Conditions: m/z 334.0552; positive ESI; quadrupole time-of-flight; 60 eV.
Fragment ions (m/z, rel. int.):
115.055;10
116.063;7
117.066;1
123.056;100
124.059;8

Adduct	[M+H]+
Formula	C15H16BrN3O
Groups	amide; benzene ring; pyrazole; aryl bromide
Smiles	Cc1cc(C(=O)NC2(c3cccc(Br)c3)CC2)nn1C
